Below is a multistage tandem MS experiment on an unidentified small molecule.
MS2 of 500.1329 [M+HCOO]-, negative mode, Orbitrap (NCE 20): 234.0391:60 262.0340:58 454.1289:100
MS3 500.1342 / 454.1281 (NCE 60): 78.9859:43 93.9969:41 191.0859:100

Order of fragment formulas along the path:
C21H27FN3O6S2-, minus CH2O2 gives C20H25FN3O4S2-
- what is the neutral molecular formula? C20H26FN3O4S2
- Structure, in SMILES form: CS(=O)(=O)NCC1CCCCN1C(=O)C1CSC2(c3ccc(F)cc3)CCC(=O)N12
